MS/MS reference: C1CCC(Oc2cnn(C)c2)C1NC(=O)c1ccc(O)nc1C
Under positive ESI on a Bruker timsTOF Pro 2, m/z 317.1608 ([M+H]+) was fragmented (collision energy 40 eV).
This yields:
dominant, 30-100% | 136.0398 [C7H6NO2+]
intermediate, 5-30% | 84.0811 [C5H10N+]	99.0558 [C4H7N2O+]	108.0448 [C6H6NO+]
minor, 0-5% | 80.0500 [C5H6N+]	95.0129	109.0526	182.1297 [C9H16N3O+]	205.0980 [C11H13N2O2+]
